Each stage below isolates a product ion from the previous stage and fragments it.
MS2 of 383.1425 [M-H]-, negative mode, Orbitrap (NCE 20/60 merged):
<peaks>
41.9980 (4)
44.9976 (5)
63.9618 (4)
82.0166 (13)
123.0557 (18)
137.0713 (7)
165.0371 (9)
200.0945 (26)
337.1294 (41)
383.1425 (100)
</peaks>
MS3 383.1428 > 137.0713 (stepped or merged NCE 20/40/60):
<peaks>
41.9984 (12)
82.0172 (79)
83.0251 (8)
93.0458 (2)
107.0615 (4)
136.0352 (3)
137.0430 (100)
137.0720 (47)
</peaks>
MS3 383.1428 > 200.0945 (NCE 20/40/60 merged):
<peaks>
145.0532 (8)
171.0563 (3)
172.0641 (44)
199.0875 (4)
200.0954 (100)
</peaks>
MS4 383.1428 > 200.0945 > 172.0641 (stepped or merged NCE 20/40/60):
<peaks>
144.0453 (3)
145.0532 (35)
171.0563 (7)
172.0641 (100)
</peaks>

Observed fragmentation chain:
C21H23N2O3S- -(C9H11O2S)-> C12H12N2O- -(C2H4)-> C10H8N2O-
formula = C21H24N2O3S
smiles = Cc1cc(C)c(S(=O)(=O)Nc2cc3c4c(c2)C(C)C(=O)N4CCC3)c(C)c1
